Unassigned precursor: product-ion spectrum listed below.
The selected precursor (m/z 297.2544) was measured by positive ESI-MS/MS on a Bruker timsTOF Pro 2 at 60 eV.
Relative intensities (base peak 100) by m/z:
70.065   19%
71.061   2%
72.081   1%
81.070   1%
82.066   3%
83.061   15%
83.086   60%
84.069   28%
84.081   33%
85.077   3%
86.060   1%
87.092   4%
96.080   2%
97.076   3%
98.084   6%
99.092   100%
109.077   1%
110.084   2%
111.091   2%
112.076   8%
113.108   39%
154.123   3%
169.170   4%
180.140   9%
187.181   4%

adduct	[M+H]+
neutral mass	296.2464
precursor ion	C17H33N2O2+
fragments	113.108 C6H13N2+; 99.092 C5H11N2+; 83.086 C6H11+
formula	C17H32N2O2
smiles	CC(C)(C)C(O)CN1CCN(C(=O)CC2CCCC2)CC1
